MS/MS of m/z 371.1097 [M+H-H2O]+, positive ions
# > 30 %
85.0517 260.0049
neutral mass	388.1127
candidate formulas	C16H16N6O6 (-0.4 ppm), C12H20F4N6S2 (+0.7 ppm), C16H24N2O5S2 (+0.8 ppm), C16H28Cl2FO3P (-1.9 ppm); 77 CHNOPSFCl formulas within 5 ppm
formula	C16H24N2O5S2
fragments	260.0049 C9H10NO4S2+; 85.0517 C4H7NO+
groups	amide, alcohol, sulfonamide, morpholine, pyrrolidine, thiophene
smiles	C1CN(S(=O)(=O)c2ccsc2C(=O)N2CCCC2CC(C)O)CCO1
instrument	Orbitrap ID-X
collision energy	merged NCE 20/30/60
